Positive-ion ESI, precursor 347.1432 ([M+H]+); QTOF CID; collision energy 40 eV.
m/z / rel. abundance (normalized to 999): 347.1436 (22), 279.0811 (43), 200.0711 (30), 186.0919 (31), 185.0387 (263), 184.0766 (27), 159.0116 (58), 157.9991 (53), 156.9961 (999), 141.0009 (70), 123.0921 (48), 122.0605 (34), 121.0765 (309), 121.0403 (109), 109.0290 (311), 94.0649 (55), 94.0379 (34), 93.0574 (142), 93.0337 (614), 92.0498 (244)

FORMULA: C18H22N2O3S
SMILES: CN(Cc1ccccn1)S(=O)(=O)c1ccc(OC2CCCC2)cc1
